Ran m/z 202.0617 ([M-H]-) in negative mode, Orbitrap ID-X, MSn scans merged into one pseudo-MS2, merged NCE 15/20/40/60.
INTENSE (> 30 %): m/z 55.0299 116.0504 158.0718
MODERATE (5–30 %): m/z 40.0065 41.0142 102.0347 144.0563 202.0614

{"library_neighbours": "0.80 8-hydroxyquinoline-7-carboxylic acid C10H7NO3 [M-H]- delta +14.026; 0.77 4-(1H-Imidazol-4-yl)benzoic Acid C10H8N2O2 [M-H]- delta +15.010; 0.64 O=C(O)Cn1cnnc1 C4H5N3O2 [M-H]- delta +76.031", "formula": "C10H9N3O2", "fragments": "158.0718 C9H8N3-, 144.0563 C8H6N3-", "smiles": "c1cccc(-c2ncn(CC(=O)O)n2)c1"}
